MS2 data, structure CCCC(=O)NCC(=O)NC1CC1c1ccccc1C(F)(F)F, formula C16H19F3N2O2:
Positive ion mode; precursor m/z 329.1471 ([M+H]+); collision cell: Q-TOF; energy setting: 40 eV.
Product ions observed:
100.0763 16 "C5H10NO+"
153.0515 20 "C9H7F2+"
162.0720 79
165.0517 75
182.0783 44
185.0577 100
202.0852 19
Collision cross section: 246.1
